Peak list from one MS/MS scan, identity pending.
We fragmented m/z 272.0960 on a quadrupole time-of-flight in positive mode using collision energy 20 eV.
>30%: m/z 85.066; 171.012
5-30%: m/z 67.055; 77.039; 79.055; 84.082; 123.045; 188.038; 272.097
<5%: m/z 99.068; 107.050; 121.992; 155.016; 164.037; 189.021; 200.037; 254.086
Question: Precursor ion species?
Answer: [M+H]+
Question: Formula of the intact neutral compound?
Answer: C12H17NO4S
Question: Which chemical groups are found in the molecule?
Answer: methoxy, sulfonamide, benzene ring
Question: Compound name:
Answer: 2-methoxy-N-[(3R)-oxan-3-yl]benzene-1-sulfonamide
Question: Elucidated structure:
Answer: COc1ccccc1S(=O)(=O)NC1CCCOC1
